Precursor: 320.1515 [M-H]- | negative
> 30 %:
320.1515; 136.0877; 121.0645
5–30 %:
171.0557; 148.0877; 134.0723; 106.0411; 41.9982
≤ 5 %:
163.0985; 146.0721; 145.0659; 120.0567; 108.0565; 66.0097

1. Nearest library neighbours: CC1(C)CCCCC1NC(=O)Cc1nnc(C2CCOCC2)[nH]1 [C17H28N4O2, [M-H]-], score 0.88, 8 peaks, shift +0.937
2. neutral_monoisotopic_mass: 321.1590
3. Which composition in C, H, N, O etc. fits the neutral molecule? C18H19N5O
4. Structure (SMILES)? Cc1nc(C2CCN(C(=O)c3ccc4ncccc4c3)CC2)n[nH]1
5. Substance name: 6-[4-(5-METHYL-4H-1,2,4-TRIAZOL-3-YL)PIPERIDINE-1-CARBONYL]QUINOLINE
6. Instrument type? Orbitrap ID-X, MSn scans merged into one pseudo-MS2
7. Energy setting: NCE 20/40/45/60 merged
